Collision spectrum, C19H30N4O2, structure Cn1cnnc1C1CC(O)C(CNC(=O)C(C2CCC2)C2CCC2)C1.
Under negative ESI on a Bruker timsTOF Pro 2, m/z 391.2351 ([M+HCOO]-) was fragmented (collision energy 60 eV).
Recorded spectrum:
abundant, > 30 %:
166.123 [C10H16NO-]
less abundant, 5–30 %:
94.040 [C4H4N3-] 133.065 [C9H9O-] 147.080 [C10H11O-]
low abundance, ≤ 5 %:
165.113
CCS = 194.4
